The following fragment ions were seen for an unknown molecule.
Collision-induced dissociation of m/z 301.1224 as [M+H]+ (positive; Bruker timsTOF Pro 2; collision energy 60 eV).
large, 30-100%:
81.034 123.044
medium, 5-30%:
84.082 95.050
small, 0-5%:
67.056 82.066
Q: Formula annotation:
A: C13H20N2O4S
Q: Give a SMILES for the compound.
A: Cc1cc(C(=O)NC2CCN(S(C)(=O)=O)CC2)c(C)o1
Q: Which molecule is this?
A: N-(1-methanesulfonylpiperidin-4-yl)-2,5-dimethylfuran-3-carboxamide
